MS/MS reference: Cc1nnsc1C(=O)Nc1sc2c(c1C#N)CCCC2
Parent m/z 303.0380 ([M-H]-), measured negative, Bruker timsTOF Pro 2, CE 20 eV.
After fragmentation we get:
strong (>30%): 215.0647 303.0384 [C13H11N4OS2-]
medium (5-30%): 70.9970 275.0329 162.0382 [C9H8NS-]
weak (<5%): 247.0372 187.0343 [C10H7N2S-]
